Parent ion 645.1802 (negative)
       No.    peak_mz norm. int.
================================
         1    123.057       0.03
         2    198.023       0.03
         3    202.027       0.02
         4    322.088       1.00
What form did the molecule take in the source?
[2M-H]-
Provide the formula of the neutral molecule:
C14H17N3O4S
In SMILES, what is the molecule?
CC(NS(=O)(=O)c1cnn2c1OCCC2)c1cccc(O)c1
Which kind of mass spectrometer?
Bruker timsTOF Pro 2
Which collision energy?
40 eV
Collision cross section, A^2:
237.6
